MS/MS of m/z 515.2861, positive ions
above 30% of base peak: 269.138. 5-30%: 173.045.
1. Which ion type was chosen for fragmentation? [2M+Na]+
2. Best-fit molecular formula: C13H18N4O
3. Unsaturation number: 7
4. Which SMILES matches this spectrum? CCC1(c2noc(-c3cc(C)[nH]n3)n2)CCCC1
5. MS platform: Bruker timsTOF Pro 2
6. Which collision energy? stepped 20/40/60 eV
7. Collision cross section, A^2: 224.9
